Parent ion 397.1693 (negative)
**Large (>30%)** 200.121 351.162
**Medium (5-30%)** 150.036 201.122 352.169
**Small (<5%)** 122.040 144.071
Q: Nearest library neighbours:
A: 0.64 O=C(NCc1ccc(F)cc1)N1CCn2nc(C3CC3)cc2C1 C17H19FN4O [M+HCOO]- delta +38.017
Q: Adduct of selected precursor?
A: [M+HCOO]-
Q: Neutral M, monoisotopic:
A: 352.1699
Q: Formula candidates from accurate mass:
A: C12H25F5N4S (-2.6 ppm), C20H21FN4O (+3.3 ppm), C11H24F4N4O4 (-6.4 ppm); 49 CHNOPSFCl formulas within 10 ppm
Q: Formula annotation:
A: C20H21FN4O
Q: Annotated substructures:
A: urea, benzene ring, pyrazole, aryl fluoride
Q: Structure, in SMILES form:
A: Cc1ccc(-n2nc(C)c(NC(=O)NCc3ccc(F)cc3)c2C)cc1
Q: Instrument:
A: Bruker timsTOF Pro 2
Q: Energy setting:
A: stepped 20/40/60 eV
Q: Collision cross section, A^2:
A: 207.1
